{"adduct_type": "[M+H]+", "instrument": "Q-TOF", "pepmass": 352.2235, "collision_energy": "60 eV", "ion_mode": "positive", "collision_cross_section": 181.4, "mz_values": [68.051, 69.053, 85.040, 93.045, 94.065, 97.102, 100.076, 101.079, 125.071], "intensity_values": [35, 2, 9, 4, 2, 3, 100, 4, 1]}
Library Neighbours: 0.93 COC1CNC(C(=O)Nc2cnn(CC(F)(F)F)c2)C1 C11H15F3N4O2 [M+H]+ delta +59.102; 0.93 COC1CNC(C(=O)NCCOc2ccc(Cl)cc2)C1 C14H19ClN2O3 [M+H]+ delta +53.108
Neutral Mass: 351.2158
Formula: C18H29N3O4
Precursor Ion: C18H30N3O4+
Fragments: 100.076 C5H10NO+, 93.045 C5H5N2+, 85.040 C3H5N2O+, 68.051 C4H6N+
Smiles: COC1CC(c2nnc(C)o2)N(C(=O)C(C)OC2CCCC(C)C2)C1
